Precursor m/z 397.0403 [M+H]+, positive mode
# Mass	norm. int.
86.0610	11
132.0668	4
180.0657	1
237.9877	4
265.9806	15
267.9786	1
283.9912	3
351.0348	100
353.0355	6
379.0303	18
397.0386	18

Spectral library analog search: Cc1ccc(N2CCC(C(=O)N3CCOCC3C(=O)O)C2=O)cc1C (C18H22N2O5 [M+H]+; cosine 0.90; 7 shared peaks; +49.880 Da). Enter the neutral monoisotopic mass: 396.0321. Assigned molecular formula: C16H17BrN2O5. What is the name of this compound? 4-[1-(2-bromophenyl)-2-oxopyrrolidine-3-carbonyl]morpholine-3-carboxylic acid. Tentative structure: O=C(O)C1COCCN1C(=O)C1CCN(c2ccccc2Br)C1=O. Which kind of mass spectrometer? Bruker timsTOF Pro 2. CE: 20 eV. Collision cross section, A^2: 178.3.
